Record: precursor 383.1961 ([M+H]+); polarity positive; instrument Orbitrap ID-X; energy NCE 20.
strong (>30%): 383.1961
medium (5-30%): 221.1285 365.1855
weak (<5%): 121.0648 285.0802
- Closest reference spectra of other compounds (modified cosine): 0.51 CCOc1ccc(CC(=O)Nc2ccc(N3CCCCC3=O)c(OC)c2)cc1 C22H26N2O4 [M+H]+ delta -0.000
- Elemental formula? C22H26N2O4
- Putative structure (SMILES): COc1ccc(CCC(=O)Nc2ccc(OC)c(N3CCCCC3=O)c2)cc1
